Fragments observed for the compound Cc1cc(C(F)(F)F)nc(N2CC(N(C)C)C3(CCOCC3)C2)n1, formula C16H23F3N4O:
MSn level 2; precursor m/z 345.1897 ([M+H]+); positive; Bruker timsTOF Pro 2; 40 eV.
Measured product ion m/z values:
m/z,relative abundance,label
300.1321,40,C14H17F3N3O+
256.1060,40,C12H13F3N3+
254.0905,100,C12H11F3N3+
247.1172,8,C10H14F3N4+
228.0746,17,C10H9F3N3+
204.0747,30,C8H9F3N3+
190.0591,56,C7H7F3N3+
